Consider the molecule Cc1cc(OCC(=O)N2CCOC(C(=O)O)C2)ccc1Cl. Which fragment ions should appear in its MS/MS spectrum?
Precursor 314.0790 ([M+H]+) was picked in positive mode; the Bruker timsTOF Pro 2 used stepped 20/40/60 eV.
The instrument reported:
INTENSE (30-100%): m/z 268.0747,314.0797,125.0158,155.0264,144.0660,86.0608
MODERATE (5-30%): m/z 127.0635,127.0316,91.0550,128.0709,240.0792,98.0606
